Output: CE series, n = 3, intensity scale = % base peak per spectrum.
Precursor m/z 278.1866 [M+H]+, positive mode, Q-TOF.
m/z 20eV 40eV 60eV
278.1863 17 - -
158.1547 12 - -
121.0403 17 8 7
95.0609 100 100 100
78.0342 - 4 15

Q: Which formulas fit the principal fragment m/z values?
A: 158.1547 C9H20NO+; 121.0403 C6H5N2O+; 95.0609 C5H7N2+; 78.0342 C5H4N+
Q: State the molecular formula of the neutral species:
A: C15H23N3O2
Q: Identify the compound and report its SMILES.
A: O=C(Nc1ccncc1)NC(C)(CO)C1CCCCC1
